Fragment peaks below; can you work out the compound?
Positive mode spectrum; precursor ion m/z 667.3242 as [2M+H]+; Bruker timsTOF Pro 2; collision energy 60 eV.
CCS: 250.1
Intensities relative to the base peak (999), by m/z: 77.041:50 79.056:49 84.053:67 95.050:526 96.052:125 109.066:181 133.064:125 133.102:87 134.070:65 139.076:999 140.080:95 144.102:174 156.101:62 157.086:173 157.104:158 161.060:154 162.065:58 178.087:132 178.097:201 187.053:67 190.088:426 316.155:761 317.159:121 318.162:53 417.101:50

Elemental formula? C18H23NO5
Predicted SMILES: O=C(NCC(C(=O)O)C1CCOCC1)C1COc2ccccc2C1
